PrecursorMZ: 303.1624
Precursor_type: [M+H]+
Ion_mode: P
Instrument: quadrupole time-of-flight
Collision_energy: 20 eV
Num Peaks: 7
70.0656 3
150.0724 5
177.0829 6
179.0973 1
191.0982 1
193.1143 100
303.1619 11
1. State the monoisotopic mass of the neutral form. 302.1543
2. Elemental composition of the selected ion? C16H20FN4O+
3. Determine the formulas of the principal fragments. 193.1143 C11H14FN2+; 177.0829 C10H10FN2+; 150.0724 C9H9FN+
4. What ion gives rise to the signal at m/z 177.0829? C10H10FN2+
5. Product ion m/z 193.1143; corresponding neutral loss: C5H6N2O
6. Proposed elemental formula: C16H19FN4O
7. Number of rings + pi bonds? 9
8. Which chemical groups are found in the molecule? tertiary amine, aniline nitrogen, benzene ring, piperazine, aryl fluoride
9. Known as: 1-[(5-cyclopropyl-1,2,4-oxadiazol-3-yl)methyl]-4-(2-fluorophenyl)piperazine
10. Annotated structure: C1CN(c2ccccc2F)CCN1Cc1noc(C2CC2)n1
